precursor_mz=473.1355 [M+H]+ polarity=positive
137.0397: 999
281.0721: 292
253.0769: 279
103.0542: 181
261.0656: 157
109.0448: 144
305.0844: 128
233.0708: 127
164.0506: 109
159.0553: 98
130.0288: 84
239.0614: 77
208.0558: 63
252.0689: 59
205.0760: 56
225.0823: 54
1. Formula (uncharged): C22H16F4N6O2
2. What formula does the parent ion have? C22H17F4N6O2+
3. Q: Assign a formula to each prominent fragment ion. 281.0721 C16H10FN2O2+; 261.0656 C16H9N2O2+; 253.0769 C15H10FN2O+; 137.0397 C8H6FO+; 109.0448 C7H6F+
4. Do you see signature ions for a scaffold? 109.0448 = fluorobenzyl
5. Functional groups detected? amide; benzene ring; trifluoromethyl; aryl fluoride
6. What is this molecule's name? Fluzoparib
7. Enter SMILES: O=C(c1cc(Cc2n[nH]c(=O)c3ccccc23)ccc1F)N1CCn2nc(C(F)(F)F)nc2C1
8. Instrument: Orbitrap ID-X
9. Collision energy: NCE 60
